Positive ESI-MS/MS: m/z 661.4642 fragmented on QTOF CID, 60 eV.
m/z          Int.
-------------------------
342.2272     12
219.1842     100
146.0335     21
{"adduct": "[2M+Na]+", "formula": "C17H29N5O", "precursor_ion": "C34H58N10NaO2+", "fragments": "342.2272 C17H29N5NaO+; 219.1842 C12H24N2Na+; 146.0335 C5H5N3NaO+", "rdbe": "6", "smiles": "Cn1ccc(NC(=O)N2CCCN(CC3CCCCC3)CC2)n1", "name": "4-(cyclohexylmethyl)-N-(1-methyl-1H-pyrazol-3-yl)-1,4-diazepane-1-carboxamide"}
